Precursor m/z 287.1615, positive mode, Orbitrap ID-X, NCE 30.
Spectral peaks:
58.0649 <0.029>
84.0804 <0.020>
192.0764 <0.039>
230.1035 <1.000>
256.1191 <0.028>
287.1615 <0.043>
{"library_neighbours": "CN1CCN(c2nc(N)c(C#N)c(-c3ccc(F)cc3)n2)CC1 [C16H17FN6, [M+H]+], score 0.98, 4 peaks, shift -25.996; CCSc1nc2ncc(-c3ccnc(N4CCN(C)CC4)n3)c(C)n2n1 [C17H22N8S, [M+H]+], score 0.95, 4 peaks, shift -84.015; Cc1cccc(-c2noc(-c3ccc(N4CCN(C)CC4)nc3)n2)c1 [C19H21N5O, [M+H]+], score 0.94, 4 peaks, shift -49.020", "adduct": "[M+H]+", "candidate_formulas": "C14H18N6O (+0.1 ppm), C16H21F3O (-0.8 ppm), C11H19FN6O2 (-3.9 ppm), C9H18F4N6 (+4.6 ppm), C13H22F4O2 (-4.8 ppm); 9 CHNOPSFCl formulas within 5 ppm", "formula": "C14H18N6O", "fragments": "230.1035 C11H12N5O+", "smiles": "c1cnc(N2CCN(C)CC2)cc1C(=O)Nc1cn[nH]c1"}
